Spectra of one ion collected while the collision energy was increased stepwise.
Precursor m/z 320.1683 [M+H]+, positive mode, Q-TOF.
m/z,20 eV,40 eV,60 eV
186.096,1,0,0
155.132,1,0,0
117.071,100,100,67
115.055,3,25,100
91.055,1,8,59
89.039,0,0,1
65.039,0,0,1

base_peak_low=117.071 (C9H9+); base_peak_high=115.055 (C9H7+)
Which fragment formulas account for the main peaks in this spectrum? 117.071 C9H9+, 115.055 C9H7+, 91.055 C7H7+. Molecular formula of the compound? C18H25NO2S. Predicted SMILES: CC1CCN(C(=O)C(C)S(=O)CC=Cc2ccccc2)CC1.
